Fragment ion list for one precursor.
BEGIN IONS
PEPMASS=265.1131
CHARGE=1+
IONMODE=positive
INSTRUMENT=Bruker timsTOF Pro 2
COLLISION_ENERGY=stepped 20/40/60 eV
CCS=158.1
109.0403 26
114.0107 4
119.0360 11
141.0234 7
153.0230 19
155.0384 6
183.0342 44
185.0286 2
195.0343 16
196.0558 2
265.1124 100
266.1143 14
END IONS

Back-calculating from [M+H-H2O]+, 265.1131 + 17.0033 yields a neutral mass of 282.1164 Da.
The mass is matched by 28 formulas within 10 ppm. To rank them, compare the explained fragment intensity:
C12H18N4O2S +4.8 ppm, 89%
C10H20FN2O4P +6.8 ppm, 81%
C9H16F2N4O4 +8.6 ppm, 81%
C11H20ClFN2O3 +6.2 ppm, 63%
Fragment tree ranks C12H18N4O2S first (+4.8 ppm, RDBE 6).
Product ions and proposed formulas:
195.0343 C7H7N4OS+, loss of C5H10
183.0342 C6H7N4OS+, loss of C6H10
155.0384 C5H7N4S+, loss of C7H10O
153.0230 C5H5N4S+, loss of C7H12O
141.0234 C4H5N4S+, loss of C8H12O
119.0360 C5H3N4+, loss of C7H14OS
Fragment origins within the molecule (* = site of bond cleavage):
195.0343 *CNc1ncnc2c1NC(=O)CS2
183.0342 *Nc1ncnc2c1NC(=O)CS2
The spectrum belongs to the C12H18N4O2S compound CCC(O)(CC)CNc1ncnc2c1NC(=O)CS2.
